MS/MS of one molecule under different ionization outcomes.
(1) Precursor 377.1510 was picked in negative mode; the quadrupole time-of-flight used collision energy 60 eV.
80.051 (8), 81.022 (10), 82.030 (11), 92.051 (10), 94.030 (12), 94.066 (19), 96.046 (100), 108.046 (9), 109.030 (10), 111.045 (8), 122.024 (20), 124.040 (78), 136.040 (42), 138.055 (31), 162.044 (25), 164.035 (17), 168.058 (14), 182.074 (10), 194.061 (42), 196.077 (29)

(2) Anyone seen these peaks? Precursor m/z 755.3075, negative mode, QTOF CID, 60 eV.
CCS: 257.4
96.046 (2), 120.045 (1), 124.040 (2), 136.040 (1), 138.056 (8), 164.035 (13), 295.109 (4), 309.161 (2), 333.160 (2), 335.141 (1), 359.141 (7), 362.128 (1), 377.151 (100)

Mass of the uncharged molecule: 378.1583 from 377.1510 as [M-H]-, 378.1574 from 755.3075 as [2M-H]-.
- Formula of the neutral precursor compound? C22H22N2O4
- Determine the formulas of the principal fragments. from the [2M-H]- precursor, 377.151 C22H21N2O4-, 359.141 C22H19N2O3-, 164.035 C8H6NO3-, 138.056 C7H8NO2-
- State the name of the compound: 2-(4-hydroxy-6-methyl-2-oxo-1,2-dihydropyridin-1-yl)-N-({4'-methoxy-[1,1'-biphenyl]-4-yl}methyl)acetamide
- Identify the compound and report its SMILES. c1(OC)ccc(-c2ccc(CNC(=O)Cn3c(C)cc(O)cc3=O)cc2)cc1
